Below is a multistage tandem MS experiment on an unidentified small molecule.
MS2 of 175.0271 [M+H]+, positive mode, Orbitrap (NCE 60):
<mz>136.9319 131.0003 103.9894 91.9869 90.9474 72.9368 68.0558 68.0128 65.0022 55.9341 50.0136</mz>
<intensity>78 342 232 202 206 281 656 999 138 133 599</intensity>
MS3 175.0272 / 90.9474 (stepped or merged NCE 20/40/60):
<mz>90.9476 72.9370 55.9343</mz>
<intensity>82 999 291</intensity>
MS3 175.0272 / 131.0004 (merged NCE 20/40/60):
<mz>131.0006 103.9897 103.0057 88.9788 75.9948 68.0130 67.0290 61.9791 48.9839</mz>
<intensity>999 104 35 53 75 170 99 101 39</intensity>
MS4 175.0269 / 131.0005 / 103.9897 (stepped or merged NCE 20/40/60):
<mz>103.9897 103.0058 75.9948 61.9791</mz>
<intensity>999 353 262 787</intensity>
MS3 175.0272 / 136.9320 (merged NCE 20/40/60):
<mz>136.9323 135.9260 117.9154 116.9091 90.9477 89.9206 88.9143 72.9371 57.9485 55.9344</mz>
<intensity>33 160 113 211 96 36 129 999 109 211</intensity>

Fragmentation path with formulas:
C6H8ClN2O2+, minus C2H4O gives C4H4ClN2O+, minus CHN gives C3H3ClNO+
Q: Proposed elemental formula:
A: C6H7ClN2O2
Q: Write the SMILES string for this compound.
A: COc1cc(Cl)nnc1OC
Q: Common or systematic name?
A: 6-CHLORO-3,4-DIMETHOXYPYRIDAZINE
